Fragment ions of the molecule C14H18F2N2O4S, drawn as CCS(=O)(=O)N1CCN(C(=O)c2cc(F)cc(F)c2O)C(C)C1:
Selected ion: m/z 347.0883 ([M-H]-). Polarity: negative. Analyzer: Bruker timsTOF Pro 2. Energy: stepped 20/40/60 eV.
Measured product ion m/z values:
# large [>30%]
347.0892; 255.0959; 129.0156
# medium [5-30%]
212.0534; 198.0378; 191.0865; 108.0131; 89.0036
CCS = 174.5
